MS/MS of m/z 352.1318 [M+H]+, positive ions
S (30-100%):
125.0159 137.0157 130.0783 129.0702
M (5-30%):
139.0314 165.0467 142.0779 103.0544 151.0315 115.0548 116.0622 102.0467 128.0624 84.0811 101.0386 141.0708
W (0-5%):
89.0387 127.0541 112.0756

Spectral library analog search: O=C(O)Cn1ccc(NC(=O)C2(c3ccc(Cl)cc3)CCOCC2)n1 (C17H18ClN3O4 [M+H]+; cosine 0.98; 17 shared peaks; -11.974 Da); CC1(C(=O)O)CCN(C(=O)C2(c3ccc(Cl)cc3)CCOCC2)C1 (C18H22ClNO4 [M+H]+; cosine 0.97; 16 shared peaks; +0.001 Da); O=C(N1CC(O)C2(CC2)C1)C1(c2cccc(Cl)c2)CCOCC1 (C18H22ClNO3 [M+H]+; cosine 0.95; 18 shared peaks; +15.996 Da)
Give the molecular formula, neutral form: C18H22ClNO4
Give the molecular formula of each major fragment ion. 165.0467 C10H10Cl+, 142.0779 C11H10+, 139.0314 C8H8Cl+, 137.0157 C8H6Cl+, 130.0783 C10H10+, 129.0702 C10H9+, 125.0159 C7H6Cl+, 103.0544 C8H7+
Candidate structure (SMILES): O=C(O)C1CCCN(C(=O)C2(c3ccc(Cl)cc3)CCOCC2)C1
Instrument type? Bruker timsTOF Pro 2
Collision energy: 60 eV
Collision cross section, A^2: 175.9
